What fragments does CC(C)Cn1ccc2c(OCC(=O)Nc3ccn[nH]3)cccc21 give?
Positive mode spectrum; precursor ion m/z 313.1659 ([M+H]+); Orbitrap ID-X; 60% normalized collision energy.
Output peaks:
strong (>30%): 146.060 118.065 83.047 84.055 200.107 96.055 57.070 132.044 134.060
medium (5-30%): 199.122 184.063 143.060 144.044 202.122 174.127 245.128 171.055 188.107 104.049 69.044
